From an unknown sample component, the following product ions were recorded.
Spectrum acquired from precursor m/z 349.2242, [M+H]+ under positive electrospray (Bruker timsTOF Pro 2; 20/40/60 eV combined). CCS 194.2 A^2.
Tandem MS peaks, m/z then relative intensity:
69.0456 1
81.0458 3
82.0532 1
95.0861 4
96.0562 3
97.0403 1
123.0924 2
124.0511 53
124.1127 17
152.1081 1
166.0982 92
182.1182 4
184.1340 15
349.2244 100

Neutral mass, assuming [M+H]+: 349.2242 - 1.0073 = 348.2169 Da.
Accurate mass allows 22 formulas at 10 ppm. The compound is C18H28N4O3 (+2.2 ppm, 7 rings plus double bonds).
The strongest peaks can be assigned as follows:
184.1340 C10H18NO2+, loss of C8H11N3O
182.1182 C10H16NO2+, loss of C8H13N3O
166.0982 C8H12N3O+, loss of C10H17NO2
124.1127 C8H14N+, loss of C10H15N3O3
124.0511 C5H6N3O+, loss of C13H23NO2
All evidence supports C18H28N4O3 with the connectivity COC(=O)C12CCCCC1CN(C(=O)Nc1cn(C)nc1C(C)C)C2.
